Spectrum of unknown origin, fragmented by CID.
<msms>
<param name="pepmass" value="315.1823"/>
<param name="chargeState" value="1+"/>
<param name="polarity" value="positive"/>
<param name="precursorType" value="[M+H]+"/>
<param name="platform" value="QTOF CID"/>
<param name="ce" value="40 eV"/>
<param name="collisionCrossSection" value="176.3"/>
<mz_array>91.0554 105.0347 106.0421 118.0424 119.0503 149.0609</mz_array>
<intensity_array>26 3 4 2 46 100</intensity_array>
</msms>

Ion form [M+H]+; neutral M computed as 315.1823 - 1.0073 = 314.1750.
Elemental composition C17H22N4O2 (+2.4 ppm, RDBE 9), picked from 28 formulas within 10 ppm.
So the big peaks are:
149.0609 C9H9O2+, loss of C8H14N4
119.0503 C8H7O+, loss of C9H16N4O
105.0347 C7H5O+, loss of C10H18N4O; benzoyl
91.0554 C7H7+, loss of C10H16N4O2; benzyl/tropylium
Fragment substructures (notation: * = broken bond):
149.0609 *Cc1ccc(OC)c(C(*)=O)c1
119.0503 *Cc1ccc(OC)c(*)c1
105.0347 *c1ccc(OC)c(*)c1
Confirmed: CCn1cnc2c1CCN(C(=O)c1cc(CN)ccc1OC)C2 (C17H22N4O2).
